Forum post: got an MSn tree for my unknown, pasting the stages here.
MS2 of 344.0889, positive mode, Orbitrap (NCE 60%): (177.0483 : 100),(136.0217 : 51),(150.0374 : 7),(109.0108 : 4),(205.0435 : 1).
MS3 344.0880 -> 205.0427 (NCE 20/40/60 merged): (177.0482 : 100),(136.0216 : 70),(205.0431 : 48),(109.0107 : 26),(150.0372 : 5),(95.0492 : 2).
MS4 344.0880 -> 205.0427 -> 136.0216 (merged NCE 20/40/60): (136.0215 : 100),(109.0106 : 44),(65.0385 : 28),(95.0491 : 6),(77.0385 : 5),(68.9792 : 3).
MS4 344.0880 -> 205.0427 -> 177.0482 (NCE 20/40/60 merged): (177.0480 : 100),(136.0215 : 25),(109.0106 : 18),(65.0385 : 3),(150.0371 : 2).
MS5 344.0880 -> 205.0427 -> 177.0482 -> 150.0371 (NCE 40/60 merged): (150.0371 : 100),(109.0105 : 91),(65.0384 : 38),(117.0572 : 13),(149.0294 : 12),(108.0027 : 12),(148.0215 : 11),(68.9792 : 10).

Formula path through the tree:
C17H18N3OS2+ -(C7H9NS)-> C10H9N2OS+ -(C3H3NO)-> C7H6NS+
C17H18N3OS2+ -(C7H9NS)-> C10H9N2OS+ -(CO)-> C9H9N2S+ -(CHN)-> C8H8NS+
Q: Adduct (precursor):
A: [M+H]+
Q: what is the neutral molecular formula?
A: C17H17N3OS2
Q: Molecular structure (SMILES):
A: C(C(=O)Nc1ccccc1SC)N(C)c1nc2ccccc2s1
